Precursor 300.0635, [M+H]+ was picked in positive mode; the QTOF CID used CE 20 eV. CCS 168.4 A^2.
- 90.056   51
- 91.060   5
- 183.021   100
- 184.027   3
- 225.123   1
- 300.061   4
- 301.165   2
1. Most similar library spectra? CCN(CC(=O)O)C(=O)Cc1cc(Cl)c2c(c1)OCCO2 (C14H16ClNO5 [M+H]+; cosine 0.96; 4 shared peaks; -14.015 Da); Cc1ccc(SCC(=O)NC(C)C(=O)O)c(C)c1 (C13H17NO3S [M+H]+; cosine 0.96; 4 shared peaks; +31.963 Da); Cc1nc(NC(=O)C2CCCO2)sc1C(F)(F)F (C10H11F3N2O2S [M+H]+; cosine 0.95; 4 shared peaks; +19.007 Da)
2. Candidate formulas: C13H14ClNO5 (+0.6 ppm), C14H10ClN5O (-3.9 ppm), C20H7F2N (+5.2 ppm), C10H5F4N7 (+6.6 ppm), C10H13F3NO4P (+9.3 ppm); 53 CHNOPSFCl formulas within 10 ppm
3. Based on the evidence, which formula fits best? C13H14ClNO5
4. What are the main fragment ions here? 183.021 C9H8ClO2+, 90.056 C3H8NO2+
5. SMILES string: CN(CC(=O)O)C(=O)Cc1cc(Cl)c2c(c1)OCCO2
